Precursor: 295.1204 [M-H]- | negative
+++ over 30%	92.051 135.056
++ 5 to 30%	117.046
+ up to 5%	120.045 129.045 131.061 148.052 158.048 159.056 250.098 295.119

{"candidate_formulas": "C8H18ClFN8O (+0.2 ppm), C16H16N4O2 (+1.2 ppm), C11H17ClN8 (+4.1 ppm), C9H13FN10O (+6.4 ppm); 28 CHNOPSFCl formulas within 10 ppm", "formula": "C16H16N4O2", "precursor_ion": "C16H15N4O2-", "smiles": "NC(=O)c1ccc(NC(=O)C2CCc3ncncc3C2)cc1", "name": "N-(4-carbamoylphenyl)-5,6,7,8-tetrahydroquinazoline-6-carboxamide", "instrument": "Bruker timsTOF Pro 2", "collision_energy": "40 eV", "ccs": "174.2"}
